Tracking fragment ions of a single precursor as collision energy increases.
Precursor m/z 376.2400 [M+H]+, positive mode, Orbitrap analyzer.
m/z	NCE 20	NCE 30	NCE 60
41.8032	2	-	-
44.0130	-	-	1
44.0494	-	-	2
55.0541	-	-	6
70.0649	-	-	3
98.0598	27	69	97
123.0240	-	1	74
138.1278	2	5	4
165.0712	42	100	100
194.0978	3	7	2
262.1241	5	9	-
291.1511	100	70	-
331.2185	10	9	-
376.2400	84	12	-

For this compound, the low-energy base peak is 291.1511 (C16H20FN2O2+) and the high-energy base peak is 165.0712 (C10H10FO+).
Q: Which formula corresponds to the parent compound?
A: C21H30FN3O2
Q: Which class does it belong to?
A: Organic oxygen compounds > Organooxygen compounds > Carbonyl compounds
Q: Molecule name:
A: Pipamperone
Q: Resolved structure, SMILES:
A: NC(=O)C1(N2CCCCC2)CCN(CCCC(=O)c2ccc(F)cc2)CC1
